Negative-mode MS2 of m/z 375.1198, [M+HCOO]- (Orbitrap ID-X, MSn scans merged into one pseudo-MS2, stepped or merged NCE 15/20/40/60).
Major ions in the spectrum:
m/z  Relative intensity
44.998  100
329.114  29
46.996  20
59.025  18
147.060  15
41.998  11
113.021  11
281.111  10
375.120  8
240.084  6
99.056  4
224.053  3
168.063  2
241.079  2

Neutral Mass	330.1214
Formula	C15H20F2N2O2S
Fragments	329.114 C15H19F2N2O2S-; 281.111 C14H15F2N2O2-; 240.084 C12H12F2NO2-; 147.060 C5H11N2OS-; 113.021 C6H3F2-; 59.025 CH3N2O-; 46.996 CH3S-; 41.998 CNO-
Diagnostic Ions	41.998 = cyanate
Groups	urea, thioether, benzene ring, aryl fluoride
Smiles	CSCC(C)NC(=O)NC1CCOC1c1ccc(F)c(F)c1
